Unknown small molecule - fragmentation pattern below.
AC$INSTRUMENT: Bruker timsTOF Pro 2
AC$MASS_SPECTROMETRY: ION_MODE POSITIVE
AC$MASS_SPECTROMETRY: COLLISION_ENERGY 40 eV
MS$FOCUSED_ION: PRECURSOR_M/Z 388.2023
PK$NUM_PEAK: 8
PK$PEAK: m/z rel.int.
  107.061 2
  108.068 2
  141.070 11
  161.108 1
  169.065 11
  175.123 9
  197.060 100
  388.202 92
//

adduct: [M+H]+
neutral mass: 387.1947
precursor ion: C24H26N3O2+
fragments: 197.060 C13H9O2+; 175.123 C11H15N2+; 169.065 C12H9O+; 141.070 C11H9+
formula: C24H25N3O2
rdbe: 14
groups: amide; aniline nitrogen; benzene ring; pyridine; piperidine
smiles: O=C(NCC1CCN(c2ccncc2)CC1)c1cccc(Oc2ccccc2)c1
